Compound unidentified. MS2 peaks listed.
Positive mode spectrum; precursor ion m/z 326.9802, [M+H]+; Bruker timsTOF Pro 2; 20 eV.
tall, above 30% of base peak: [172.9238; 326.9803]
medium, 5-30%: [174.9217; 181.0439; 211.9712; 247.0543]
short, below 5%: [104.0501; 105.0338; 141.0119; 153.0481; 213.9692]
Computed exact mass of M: 325.9725
Parent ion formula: C12H12BrN2O2S+
Label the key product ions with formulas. 247.0543 C12H11N2O2S+; 211.9712 C8H7BrNO+; 181.0439 C8H9N2OS+; 172.9238 C5H2BrO2+
Q: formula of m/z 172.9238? C5H2BrO2+
What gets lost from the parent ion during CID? BrH (hydrogen bromide) to 247.0543
Proposed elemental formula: C12H11BrN2O2S
Total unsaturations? 8
Which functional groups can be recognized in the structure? amide, furan, thiazole, aryl bromide
Any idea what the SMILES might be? Cc1csc(N(C(=O)c2ccc(Br)o2)C2CC2)n1
